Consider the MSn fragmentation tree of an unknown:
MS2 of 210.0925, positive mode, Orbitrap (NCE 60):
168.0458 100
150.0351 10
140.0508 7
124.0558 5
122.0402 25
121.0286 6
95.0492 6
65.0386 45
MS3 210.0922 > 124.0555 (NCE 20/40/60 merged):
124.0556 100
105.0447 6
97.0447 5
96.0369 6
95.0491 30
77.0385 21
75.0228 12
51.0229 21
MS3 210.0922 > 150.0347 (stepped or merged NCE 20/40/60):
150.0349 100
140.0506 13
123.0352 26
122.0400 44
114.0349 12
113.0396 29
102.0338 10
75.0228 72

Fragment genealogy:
C11H13FNO2+ -(C4H6O2)-> C7H7FN+
C11H13FNO2+ -(C3H8O)-> C8H5FNO+
1. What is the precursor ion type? [M+H]+
2. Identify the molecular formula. C11H12FNO2
3. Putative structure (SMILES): O=C(O)c1ccc(F)c(N2CCCC2)c1
